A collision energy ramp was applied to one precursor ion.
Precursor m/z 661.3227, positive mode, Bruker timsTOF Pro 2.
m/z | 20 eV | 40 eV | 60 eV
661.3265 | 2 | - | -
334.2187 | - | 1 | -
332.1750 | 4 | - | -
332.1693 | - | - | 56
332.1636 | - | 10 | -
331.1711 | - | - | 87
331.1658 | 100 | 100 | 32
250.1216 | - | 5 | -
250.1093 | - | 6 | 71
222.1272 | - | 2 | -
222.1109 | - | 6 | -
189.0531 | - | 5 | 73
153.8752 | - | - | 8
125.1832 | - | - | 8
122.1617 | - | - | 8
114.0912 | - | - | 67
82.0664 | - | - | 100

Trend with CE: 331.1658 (C18H23N2O4+) dominant early, 82.0664 (C5H8N+) dominant late.
Adduct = [2M+H]+
Formula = C18H22N2O4
Smiles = COc1ccc2c(CC(=O)N3CCOC4(CCNC4)C3)coc2c1
